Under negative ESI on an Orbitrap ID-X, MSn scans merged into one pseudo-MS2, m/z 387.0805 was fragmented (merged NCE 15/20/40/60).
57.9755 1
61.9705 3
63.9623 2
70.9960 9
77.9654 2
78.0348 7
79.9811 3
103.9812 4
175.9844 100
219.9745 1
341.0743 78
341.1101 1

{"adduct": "[M+HCOO]-", "candidate_formulas": "C11H18ClF2N4O2P (-0.3 ppm), C13H15F5N2OS (-0.7 ppm), C13H18N4O3S2 (+0.8 ppm), C8H19ClF3N4O3P (-3.6 ppm); 51 CHNOPSFCl formulas within 5 ppm", "formula": "C13H18N4O3S2", "smiles": "c1cnc(C)n1CCCNC(=O)c1sc(S(N)(=O)=O)cc1C"}
